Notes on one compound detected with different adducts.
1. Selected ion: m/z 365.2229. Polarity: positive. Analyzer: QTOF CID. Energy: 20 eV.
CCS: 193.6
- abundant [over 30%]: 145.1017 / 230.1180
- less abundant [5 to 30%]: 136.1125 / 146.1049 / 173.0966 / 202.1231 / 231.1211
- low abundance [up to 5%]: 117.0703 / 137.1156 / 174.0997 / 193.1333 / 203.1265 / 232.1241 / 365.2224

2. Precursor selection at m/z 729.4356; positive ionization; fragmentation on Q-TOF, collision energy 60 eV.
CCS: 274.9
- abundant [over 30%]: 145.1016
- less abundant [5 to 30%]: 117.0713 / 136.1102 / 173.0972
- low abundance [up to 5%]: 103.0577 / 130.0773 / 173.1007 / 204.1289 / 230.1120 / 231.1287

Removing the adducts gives 364.2156 from 365.2229 as [M+H]+, 364.2142 from 729.4356 as [2M+H]+.
Q: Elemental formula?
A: C23H28N2O2
Q: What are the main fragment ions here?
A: from the [2M+H]+ precursor, 231.1287 C14H17NO2+, 204.1289 C12H16N2O+, 173.0972 C12H13O+, 145.1016 C11H13+, 117.0713 C9H9+
Q: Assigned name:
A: 2-{[1-(3-methylphenyl)cyclobutyl]formamido}-N-(2,4,6-trimethylphenyl)acetamide
Q: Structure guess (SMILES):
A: Cc1cccc(C2(C(=O)NCC(=O)Nc3c(C)cc(C)cc3C)CCC2)c1
